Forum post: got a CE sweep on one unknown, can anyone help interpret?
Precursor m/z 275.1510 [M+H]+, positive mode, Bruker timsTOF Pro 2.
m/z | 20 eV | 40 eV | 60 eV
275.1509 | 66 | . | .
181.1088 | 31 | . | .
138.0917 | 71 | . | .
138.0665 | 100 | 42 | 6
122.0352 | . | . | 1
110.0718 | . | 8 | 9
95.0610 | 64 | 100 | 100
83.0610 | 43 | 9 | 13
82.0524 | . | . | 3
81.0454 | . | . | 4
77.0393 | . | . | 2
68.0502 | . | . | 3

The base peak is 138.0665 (C6H8N3O+) when the collision energy is low and 95.0610 (C5H7N2+) when it is high.
Assign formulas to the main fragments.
181.1088 C8H13N4O+, 138.0917 C8H12NO+, 138.0665 C6H8N3O+, 95.0610 C5H7N2+, 83.0610 C4H7N2+
Give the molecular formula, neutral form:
C14H18N4O2
Can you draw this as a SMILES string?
Cn1nccc1CNC(=O)NCCOc1ccccc1
